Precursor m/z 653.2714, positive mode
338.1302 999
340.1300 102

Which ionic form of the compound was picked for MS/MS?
[2M+Na]+
Which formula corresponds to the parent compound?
C17H21N3OS
Q: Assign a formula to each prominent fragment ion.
338.1302 C17H21N3NaOS+
Instrument:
Bruker timsTOF Pro 2
Which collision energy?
20 eV
Collision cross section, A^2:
241.9
